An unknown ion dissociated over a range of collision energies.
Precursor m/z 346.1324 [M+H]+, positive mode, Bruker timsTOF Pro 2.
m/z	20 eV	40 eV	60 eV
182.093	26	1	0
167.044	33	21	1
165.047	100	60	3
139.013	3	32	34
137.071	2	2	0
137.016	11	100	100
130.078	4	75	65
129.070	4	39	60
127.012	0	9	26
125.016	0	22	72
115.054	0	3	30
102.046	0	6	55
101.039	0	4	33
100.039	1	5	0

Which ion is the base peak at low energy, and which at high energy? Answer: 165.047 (C10H10Cl+) and 137.016 (C8H6Cl+), respectively.
fragments	165.047 C10H10Cl+; 137.016 C8H6Cl+; 130.078 C10H10+; 129.070 C10H9+; 125.016 C7H6Cl+; 115.054 C9H7+; 102.046 C8H6+; 101.039 C8H5+
formula	C18H20ClN3O2
smiles	O=C(CCc1nc(C2CC2)no1)NC1(c2ccc(Cl)cc2)CCC1
